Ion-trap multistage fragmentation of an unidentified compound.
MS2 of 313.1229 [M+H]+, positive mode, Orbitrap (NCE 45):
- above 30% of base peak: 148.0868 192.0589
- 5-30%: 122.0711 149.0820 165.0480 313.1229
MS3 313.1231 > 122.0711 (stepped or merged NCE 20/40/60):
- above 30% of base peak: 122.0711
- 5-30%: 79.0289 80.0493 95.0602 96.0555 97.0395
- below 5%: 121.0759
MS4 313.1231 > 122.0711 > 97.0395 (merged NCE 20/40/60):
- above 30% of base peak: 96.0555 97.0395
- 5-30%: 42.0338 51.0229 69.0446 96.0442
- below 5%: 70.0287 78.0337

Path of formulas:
C15H17N6S+ -(C9H9N3S)-> C6H8N3+
Give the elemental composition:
C15H16N6S
Structure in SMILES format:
C1CN(c2ncnc3c(C)csc23)CCN1c1ncccn1
What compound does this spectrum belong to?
2-(4-{7-methylthieno[3,2-d]pyrimidin-4-yl}piperazin-1-yl)pyrimidine
